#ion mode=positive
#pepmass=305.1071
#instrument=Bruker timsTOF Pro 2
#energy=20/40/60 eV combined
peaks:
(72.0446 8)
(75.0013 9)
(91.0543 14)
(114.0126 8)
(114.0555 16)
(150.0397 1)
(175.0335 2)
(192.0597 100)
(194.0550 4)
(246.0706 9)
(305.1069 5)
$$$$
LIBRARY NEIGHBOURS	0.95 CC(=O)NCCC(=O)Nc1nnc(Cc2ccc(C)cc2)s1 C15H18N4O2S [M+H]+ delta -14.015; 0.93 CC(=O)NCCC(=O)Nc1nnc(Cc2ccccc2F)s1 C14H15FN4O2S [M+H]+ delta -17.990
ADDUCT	[M+H]+
CANDIDATE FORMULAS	C14H16N4O2S (+1.4 ppm), C11H23ClFO4P (-2.7 ppm), C12H21N2O3PS (-4.0 ppm), C11H20N4O2S2 (-9.7 ppm); 51 CHNOPSFCl formulas within 10 ppm
FORMULA	C14H16N4O2S
PRECURSOR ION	C14H17N4O2S+
DIAGNOSTIC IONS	91.0543 = benzyl/tropylium
GROUPS	amide, benzene ring
SMILES	CC(=O)NCCC(=O)Nc1nnc(Cc2ccccc2)s1
